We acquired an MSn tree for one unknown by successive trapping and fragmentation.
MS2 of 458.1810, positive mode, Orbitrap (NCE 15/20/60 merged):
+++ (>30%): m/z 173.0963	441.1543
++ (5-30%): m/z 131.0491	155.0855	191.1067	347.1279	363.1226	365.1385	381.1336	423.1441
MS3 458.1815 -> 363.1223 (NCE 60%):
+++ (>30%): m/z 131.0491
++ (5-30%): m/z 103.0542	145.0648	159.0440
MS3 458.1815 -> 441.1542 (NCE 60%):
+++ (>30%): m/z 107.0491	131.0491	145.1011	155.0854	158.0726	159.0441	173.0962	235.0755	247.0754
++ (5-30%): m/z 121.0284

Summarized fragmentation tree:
C24H28NO8+ -(C2H9NO3)-> C22H19O5+
C24H28NO8+ -(H3N)-> C24H25O8+
adduct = [M+NH4]+
formula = C24H24O8
class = Fatty Acyls / Fatty acid esters
np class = Shikimates and Phenylpropanoids / Lignans / Neolignans
smiles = COC(=O)C1(Cc2ccc(O)c(CC3OC3(C)C)c2)OC(=O)C(O)=C1c1ccc(O)cc1
name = Butyrolactone III
